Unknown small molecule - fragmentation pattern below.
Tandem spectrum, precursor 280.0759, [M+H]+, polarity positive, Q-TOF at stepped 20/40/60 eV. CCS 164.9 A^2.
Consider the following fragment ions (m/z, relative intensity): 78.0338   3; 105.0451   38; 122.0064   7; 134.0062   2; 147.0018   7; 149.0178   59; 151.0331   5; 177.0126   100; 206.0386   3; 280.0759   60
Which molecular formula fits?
C12H13N3O3S
Putative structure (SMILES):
COC(=O)CCNC(=O)c1sc2ncccc2c1N
